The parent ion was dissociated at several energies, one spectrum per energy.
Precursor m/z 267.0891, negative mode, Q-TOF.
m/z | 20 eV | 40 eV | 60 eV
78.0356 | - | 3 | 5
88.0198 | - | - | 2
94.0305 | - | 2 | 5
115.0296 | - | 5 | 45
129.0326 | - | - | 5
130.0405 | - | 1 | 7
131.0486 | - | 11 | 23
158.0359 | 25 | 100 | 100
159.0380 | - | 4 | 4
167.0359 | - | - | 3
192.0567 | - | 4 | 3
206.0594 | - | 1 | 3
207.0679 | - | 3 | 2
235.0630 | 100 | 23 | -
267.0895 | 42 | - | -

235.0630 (C13H7N4O-) dominates at low energy and 158.0359 (C8H4N3O-) at high energy.
- Precursor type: [M-H]-
- Identify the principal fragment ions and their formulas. 235.0630 C13H7N4O-; 158.0359 C8H4N3O-; 115.0296 C7H3N2-
- Formula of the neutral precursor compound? C14H12N4O2
- Please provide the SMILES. COc1ncccc1C(=O)Nc1cccc2[nH]cnc12
